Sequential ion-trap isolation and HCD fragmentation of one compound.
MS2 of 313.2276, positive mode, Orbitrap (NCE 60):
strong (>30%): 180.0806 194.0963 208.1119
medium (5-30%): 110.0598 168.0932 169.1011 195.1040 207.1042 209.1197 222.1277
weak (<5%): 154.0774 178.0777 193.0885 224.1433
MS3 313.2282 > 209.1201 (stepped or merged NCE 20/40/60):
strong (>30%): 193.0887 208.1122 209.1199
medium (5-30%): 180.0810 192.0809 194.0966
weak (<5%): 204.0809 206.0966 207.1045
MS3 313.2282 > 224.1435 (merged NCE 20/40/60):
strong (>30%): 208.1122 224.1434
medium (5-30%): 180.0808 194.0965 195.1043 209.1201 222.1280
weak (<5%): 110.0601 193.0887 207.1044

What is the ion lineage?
C20H29N2O+ -(C5H14NO)-> C15H15N+
C20H29N2O+ -(C4H11NO)-> C16H18N+
Q: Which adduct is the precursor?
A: [M+H]+
Q: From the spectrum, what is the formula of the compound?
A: C20H28N2O
Q: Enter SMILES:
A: CCc1cccc(CC)c1C(OCCN(C)C)c1ccncc1
